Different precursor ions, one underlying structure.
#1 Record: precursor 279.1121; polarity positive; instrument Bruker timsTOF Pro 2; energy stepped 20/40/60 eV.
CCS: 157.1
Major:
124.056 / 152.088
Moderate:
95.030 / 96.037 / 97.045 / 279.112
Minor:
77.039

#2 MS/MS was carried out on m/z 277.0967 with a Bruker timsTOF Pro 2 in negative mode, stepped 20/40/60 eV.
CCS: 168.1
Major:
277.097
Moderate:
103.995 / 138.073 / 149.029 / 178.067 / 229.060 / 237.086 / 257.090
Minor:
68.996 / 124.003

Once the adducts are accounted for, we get 278.1048 from 279.1121 as [M+H]+; 278.1040 from 277.0967 as [M-H]-.
formula: C12H14F4N2O
fragments: from the [M+H]+ precursor, 152.088 C9H11FN+; 124.056 C7H7FN+; 97.045 C6H6F+; 96.037 C6H5F+; 95.030 C6H4F+
smiles: CCN(CC(=O)NCC(F)(F)F)c1cccc(F)c1
